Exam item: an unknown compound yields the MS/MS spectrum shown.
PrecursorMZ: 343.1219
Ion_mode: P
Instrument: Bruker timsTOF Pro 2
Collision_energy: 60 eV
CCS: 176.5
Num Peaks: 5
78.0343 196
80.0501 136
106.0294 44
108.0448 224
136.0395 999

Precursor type [M+H]+; M(neutral) = 343.1219 - 1.0073 = 342.1146 Da.
Of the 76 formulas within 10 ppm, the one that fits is C19H19ClN2O2 (+3.3 ppm, RDBE 11).
Annotated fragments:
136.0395 C7H6NO2+, loss of C12H14ClN
108.0448 C6H6NO+, loss of C13H14ClNO
106.0294 C6H4NO+, loss of C13H16ClNO
80.0501 C5H6N+, loss of C14H14ClNO2
78.0343 C5H4N+, loss of C14H16ClNO2
Bond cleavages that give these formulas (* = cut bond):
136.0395 *C(=O)c1cccn(C)c1=O
108.0448 *c1cccn(C)c1=O
106.0294 *c1cccn(C)c1=O
ID: Cn1cccc(C(=O)N2CC3(CCCC3)c3cccc(Cl)c32)c1=O  FORMULA: C19H19ClN2O2
